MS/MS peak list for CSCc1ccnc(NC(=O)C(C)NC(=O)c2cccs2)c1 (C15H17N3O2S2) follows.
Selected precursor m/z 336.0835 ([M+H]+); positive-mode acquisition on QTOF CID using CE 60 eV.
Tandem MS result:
82.995/5;91.042/4;108.069/41;110.990/100;112.986/5
